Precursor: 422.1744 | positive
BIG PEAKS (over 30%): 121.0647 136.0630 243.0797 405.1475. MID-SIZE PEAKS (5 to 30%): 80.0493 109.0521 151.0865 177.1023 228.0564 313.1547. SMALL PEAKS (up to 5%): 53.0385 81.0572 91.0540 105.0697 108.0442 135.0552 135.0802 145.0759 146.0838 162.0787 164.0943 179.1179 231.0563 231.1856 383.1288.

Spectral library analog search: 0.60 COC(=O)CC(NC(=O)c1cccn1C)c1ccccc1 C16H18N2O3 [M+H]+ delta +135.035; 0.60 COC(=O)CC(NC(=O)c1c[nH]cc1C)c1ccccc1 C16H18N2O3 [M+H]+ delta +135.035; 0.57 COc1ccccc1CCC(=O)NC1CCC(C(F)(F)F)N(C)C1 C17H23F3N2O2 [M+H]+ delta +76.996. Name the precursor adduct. [M+NH4]+. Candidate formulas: C20H24N2O5S (0.0 ppm), C14H23F3N2O8 (-0.2 ppm), C12H26ClFN6O4S (-0.8 ppm), C12H28N4O7S2 (+1.6 ppm), C10H25FN8O4S2 (-4.6 ppm); 83 CHNOPSFCl formulas within 5 ppm. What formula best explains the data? C20H24N2O5S. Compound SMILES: COc1ccc(CCC(=O)Nc2cc(N3CCCS3(=O)=O)ccc2OC)cc1. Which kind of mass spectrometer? Orbitrap ID-X, MSn scans merged into one pseudo-MS2. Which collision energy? stepped or merged NCE 15/20/40/60.
